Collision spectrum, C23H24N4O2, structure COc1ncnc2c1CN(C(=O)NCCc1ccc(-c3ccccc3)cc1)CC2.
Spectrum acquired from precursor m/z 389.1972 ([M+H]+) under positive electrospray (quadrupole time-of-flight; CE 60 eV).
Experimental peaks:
68.050 [14] (C4H6N+)
80.050 [15]
85.040 [4] (C3H5N2O+)
92.050 [3]
96.045 [92] (C5H6NO+)
107.061 [19] (C6H7N2+)
108.045 [10] (C6H6NO+)
123.056 [8] (C6H7N2O+)
125.071 [7] (C6H9N2O+)
137.071 [100] (C7H9N2O+)
149.071 [5] (C8H9N2O+)
151.050 [20]
165.070 [6] (C13H9+)
166.078 [8] (C13H10+)
166.098 [5] (C8H12N3O+)
192.077 [10] (C9H10N3O2+)
Collision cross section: 183.9
